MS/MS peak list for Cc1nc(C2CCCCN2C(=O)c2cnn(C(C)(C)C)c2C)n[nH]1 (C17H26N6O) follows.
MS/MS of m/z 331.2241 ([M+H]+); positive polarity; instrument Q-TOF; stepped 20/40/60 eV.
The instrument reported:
[109.0409,100] <C5H5N2O+>; [165.1038,31] <C9H13N2O+>; [167.1302,3] <C8H15N4+>; [193.1098,5] <C9H13N4O+>; [275.1624,6] <C13H19N6O+>; [331.2244,19] <C17H27N6O+>
